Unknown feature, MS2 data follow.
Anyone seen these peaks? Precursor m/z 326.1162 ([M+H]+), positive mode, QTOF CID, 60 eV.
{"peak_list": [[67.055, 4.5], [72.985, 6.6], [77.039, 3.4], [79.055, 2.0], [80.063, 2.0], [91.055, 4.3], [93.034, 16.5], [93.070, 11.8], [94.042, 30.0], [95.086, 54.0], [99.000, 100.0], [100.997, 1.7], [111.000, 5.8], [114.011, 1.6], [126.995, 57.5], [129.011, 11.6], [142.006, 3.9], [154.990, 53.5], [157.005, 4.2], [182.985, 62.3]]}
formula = C16H20ClNO4
smiles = COCCC1(NC(=O)c2cc(Cl)c3c(c2)OCO3)CCCC1
